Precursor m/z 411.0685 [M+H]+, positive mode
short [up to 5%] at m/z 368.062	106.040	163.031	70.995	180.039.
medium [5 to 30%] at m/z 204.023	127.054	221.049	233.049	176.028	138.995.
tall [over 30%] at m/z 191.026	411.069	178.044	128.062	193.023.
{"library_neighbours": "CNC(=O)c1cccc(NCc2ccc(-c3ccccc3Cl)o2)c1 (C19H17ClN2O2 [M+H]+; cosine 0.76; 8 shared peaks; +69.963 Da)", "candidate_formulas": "C9H18Cl2F2N8O2S (-1.5 ppm), C20H15ClN4O2S (+1.9 ppm), C22H15FO5S (-2.9 ppm), C20H18ClF2O3P (-9.2 ppm); 265 CHNOPSFCl formulas within 10 ppm", "formula": "C20H15ClN4O2S", "groups": "amide, benzene ring, furan, thiazole, pyrimidine, aryl chloride", "smiles": "Cc1nc(-c2ncccn2)sc1C(=O)NCc1ccc(-c2ccc(Cl)cc2)o1", "instrument": "Bruker timsTOF Pro 2", "collision_energy": "20/40/60 eV combined", "ccs": "201.0"}
